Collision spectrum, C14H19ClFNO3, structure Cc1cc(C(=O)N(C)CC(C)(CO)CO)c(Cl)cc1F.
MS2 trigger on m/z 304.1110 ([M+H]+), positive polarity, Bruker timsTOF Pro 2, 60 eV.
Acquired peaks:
- 171.002	52
- 143.007	100
- 123.001	2
- 116.991	10
- 108.037	21
- 107.030	37
- 83.029	8
Collision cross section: 164.6
